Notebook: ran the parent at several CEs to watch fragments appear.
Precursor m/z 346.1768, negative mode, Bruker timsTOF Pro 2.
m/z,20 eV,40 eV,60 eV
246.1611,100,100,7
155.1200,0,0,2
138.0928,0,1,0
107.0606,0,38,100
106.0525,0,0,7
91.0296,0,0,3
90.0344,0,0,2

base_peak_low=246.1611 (C14H20N3O-); base_peak_high=107.0606 (C6H7N2-)
adduct	[M-H]-
fragments	246.1611 C14H20N3O-, 107.0606 C6H7N2-
formula	C18H25N3O4
smiles	CC(C(=O)O)C(=O)Nc1cccc(NC(=O)CN2CCCCCC2)c1
name	2-({3-[2-(azepan-1-yl)acetamido]phenyl}carbamoyl)-2-methylacetic acid
